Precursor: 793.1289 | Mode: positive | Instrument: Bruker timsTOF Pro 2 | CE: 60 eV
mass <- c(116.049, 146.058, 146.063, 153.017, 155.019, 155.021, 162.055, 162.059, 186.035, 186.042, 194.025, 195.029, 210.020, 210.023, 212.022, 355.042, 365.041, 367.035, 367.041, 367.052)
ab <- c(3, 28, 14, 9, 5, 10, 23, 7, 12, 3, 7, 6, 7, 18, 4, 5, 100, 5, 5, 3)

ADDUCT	[2M+H]+
NEUTRAL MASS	396.0591
FORMULA	C17H14F2N2O5S
NAME	methyl 2,4-difluoro-5-(2-oxo-1,2,3,4-tetrahydroquinoline-6-sulfonamido)benzoate
SMILES	COC(=O)c1cc(NS(=O)(=O)c2ccc3c(c2)CCC(=O)N3)c(F)cc1F
